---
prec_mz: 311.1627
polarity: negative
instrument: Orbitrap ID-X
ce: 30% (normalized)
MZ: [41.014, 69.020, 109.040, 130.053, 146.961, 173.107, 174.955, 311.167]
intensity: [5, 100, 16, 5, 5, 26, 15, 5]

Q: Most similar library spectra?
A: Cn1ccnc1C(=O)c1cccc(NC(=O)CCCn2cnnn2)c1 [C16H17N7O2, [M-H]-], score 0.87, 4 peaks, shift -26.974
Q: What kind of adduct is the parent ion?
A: [M-H]-
Q: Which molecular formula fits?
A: C16H20N6O
Q: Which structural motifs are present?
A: amide; benzene ring; indole
Q: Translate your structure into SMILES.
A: CC(C)n1ccc2c(NC(=O)CCCn3cnnn3)cccc21
